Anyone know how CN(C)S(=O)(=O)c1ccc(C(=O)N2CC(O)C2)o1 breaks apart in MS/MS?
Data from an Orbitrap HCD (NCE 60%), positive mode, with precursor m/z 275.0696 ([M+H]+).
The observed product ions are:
(44.0493,0.27)
(66.0097,0.07)
(67.0413,0.06)
(68.0253,0.05)
(82.0648,1.00)
(92.0161,0.06)
(94.0045,0.05)
(95.0124,0.22)
(110.0596,0.23)
(111.0073,0.05)
(157.0107,0.05)
(159.0064,0.04)
